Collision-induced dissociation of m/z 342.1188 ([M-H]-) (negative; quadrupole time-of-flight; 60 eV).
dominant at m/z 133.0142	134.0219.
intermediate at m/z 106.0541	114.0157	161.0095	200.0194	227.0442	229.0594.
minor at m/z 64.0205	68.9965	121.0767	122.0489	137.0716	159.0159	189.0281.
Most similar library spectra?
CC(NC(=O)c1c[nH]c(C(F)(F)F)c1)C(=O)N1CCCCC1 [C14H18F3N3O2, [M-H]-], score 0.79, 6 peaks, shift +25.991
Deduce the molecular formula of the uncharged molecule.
C14H16F3N5O2
Which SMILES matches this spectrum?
COC1CN(C(=O)c2c[nH]c(C(F)(F)F)c2)CC1c1cn(C)nn1
Identify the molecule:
4-[(3S,4S)-4-methoxy-1-[5-(trifluoromethyl)-1H-pyrrole-3-carbonyl]pyrrolidin-3-yl]-1-methyl-1H-1,2,3-triazole
